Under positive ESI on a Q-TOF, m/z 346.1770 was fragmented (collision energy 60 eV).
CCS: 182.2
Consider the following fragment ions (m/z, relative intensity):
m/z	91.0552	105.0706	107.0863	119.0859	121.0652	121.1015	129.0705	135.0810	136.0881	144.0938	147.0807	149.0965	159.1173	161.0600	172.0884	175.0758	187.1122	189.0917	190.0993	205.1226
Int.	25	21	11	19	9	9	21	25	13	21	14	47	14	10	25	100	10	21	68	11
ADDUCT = [M+H]+
PRECURSOR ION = C18H24N3O4+
FORMULA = C18H23N3O4
RDBE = 9
SMILES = COc1cn[nH]c1NC(=O)C1(C)CCc2c(C)c(O)c(C)c(C)c2O1
NAME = 6-hydroxy-N-(4-methoxy-1H-pyrazol-5-yl)-2,5,7,8-tetramethyl-3,4-dihydro-2H-1-benzopyran-2-carboxamide
